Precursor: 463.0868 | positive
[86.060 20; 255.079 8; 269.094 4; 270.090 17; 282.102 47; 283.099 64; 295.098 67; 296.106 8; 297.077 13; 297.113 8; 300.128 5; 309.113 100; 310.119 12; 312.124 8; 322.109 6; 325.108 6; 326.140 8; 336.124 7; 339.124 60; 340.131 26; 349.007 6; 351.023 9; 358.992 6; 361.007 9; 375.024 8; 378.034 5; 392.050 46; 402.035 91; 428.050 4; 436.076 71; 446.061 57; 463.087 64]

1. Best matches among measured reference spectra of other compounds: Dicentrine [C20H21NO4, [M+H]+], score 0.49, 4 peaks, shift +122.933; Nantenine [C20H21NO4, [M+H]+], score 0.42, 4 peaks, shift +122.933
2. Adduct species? [M+H]+
3. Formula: C22H19BrN6O
4. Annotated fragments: 446.061 C22H17BrN5O+, 402.035 C20H13BrN5+, 283.099 C18H11N4+
5. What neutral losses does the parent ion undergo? H3N (ammonia) to 446.061
6. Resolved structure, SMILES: Nc1ncnc2nc(-c3ccc(N4CCOCC4)nc3)cc(-c3cccc(Br)c3)c12
7. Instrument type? Orbitrap ID-X
8. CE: NCE 60
